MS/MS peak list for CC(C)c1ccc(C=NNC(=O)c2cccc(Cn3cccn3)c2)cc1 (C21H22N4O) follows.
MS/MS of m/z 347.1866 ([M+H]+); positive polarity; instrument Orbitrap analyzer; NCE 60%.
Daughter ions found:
strong (>30%): 79.054 90.047 91.054 106.065 116.050 118.042 134.061
medium (5-30%): 89.039 95.049 104.050 119.050 129.070 130.066 144.081 146.097 157.077 165.071 185.072 194.097 236.145
